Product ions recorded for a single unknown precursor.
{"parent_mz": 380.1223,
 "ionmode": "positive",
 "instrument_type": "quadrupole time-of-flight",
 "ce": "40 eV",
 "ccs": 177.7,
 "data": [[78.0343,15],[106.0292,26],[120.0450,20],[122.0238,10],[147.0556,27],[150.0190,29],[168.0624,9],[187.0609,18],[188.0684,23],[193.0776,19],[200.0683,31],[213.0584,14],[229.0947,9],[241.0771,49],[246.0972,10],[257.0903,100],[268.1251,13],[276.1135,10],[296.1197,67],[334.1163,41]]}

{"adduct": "[M+H]+", "formula": "C18H16F3N3O3", "smiles": "O=C(O)c1ccc(C(=O)N2CCN(c3ccc(C(F)(F)F)cc3)CC2)cn1"}
